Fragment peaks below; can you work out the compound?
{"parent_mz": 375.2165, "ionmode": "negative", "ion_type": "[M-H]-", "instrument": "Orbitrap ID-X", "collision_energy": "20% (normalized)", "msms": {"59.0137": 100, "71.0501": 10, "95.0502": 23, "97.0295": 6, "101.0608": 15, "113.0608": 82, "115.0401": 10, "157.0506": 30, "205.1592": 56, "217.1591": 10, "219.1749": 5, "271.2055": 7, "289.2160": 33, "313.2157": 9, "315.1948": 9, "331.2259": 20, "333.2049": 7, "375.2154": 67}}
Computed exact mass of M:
376.2250
What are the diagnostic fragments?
59.0137 = acetate or sugar cross-ring ion
Deduce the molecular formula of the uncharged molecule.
C22H32O5
Ring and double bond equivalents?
7
Best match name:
16-Acetoxy-6-oxo-7,13-labdadien-15-oic acid
Output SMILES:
CC(=O)OCC(=CC(=O)O)CCC1C(C)=CC(=O)C2C(C)(C)CCCC12C
